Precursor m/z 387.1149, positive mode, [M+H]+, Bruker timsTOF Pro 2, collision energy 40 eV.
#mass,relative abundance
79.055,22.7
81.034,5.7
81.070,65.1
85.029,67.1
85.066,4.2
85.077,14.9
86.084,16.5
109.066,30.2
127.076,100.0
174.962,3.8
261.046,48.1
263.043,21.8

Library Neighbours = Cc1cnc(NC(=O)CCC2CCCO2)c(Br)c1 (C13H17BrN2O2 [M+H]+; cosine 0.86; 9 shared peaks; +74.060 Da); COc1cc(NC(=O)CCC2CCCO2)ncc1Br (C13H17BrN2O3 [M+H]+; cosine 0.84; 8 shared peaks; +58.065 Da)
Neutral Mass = 386.1067
Formula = C17H23ClN2O4S
Smiles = O=C(CCC1CCCO1)N1CCN(S(=O)(=O)c2cccc(Cl)c2)CC1
